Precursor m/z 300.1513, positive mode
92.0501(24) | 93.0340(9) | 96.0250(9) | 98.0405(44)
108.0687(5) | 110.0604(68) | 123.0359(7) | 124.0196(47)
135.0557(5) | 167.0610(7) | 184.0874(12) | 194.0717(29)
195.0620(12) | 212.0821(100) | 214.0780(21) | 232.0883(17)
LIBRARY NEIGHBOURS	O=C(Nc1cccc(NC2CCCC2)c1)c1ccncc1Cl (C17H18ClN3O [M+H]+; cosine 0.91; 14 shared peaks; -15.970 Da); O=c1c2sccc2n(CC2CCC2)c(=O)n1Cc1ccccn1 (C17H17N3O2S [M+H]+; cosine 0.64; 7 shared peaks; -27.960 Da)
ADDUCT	[M+H]+
NEUTRAL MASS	299.1434
CANDIDATE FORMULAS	C17H18FN3O (+2.1 ppm), C15H23FNO2P (-3.4 ppm), C14H22FN3OS (-9.2 ppm); 25 CHNOPSFCl formulas within 10 ppm
FORMULA	C17H18FN3O
SMILES	O=C(Nc1cccc(NC2CCCC2)c1)c1ccncc1F
NAME	N-[3-(cyclopentylamino)phenyl]-3-fluoropyridine-4-carboxamide
INSTRUMENT	Bruker timsTOF Pro 2
COLLISION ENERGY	40 eV
CCS	177.6
